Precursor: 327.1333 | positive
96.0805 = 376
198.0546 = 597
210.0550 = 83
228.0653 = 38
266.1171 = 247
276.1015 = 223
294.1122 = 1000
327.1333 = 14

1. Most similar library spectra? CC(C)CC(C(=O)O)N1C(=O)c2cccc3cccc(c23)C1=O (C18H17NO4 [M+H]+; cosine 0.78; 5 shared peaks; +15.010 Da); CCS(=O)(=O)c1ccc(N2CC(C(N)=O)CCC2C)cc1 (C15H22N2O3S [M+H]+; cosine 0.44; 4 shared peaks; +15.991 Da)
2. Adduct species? [M+H]+
3. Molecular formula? C18H18N2O4
4. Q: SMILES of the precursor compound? O=C(CCCCCN1C(=O)c2cccc3cccc(c23)C1=O)NO
5. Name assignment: scriptaid
6. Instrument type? Orbitrap ID-X
7. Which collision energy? NCE 20
